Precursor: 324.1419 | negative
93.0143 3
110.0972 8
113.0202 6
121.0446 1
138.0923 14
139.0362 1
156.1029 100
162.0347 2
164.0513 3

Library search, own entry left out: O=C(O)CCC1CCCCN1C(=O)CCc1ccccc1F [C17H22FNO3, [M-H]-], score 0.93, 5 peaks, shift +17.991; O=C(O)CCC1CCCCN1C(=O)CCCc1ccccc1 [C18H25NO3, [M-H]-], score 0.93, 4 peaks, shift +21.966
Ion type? [M-H]-
Formula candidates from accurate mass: C17H21F2NO3 (+0.7 ppm), C14H26Cl2FN3 (+1.2 ppm), C20H20FNO2 (+4.2 ppm), C12H24FN3O4S (+6.2 ppm), C14H25F2NO3S (-9.7 ppm); 32 CHNOPSFCl formulas within 10 ppm
Neutral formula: C17H21F2NO3
Top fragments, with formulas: 164.0513 C9H7FNO-; 156.1029 C8H14NO2-; 138.0923 C8H12NO-; 113.0202 C6H3F2-; 110.0972 C7H12N-
Which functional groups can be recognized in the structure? carboxylic acid, amide, benzene ring, piperidine, aryl fluoride
Enter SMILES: O=C(O)CCC1CCCCN1C(=O)CCc1cc(F)ccc1F
Instrument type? Bruker timsTOF Pro 2
Which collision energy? 40 eV
Collision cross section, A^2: 186.8
